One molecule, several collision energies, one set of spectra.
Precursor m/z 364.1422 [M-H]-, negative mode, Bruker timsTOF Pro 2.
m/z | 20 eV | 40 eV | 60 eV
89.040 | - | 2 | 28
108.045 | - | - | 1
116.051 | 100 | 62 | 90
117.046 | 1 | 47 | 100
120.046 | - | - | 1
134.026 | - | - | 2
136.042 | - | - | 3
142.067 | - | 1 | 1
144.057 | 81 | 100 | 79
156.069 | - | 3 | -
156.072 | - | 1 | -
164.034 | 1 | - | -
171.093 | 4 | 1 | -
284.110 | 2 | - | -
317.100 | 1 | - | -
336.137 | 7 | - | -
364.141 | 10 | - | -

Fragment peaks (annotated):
144.057 C8H6N3-
Based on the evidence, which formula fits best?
C19H19N5O3
Connectivity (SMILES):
CC(NC(=O)c1ccoc1)C(=O)N1CC(n2cc(-c3ccccc3)nn2)C1
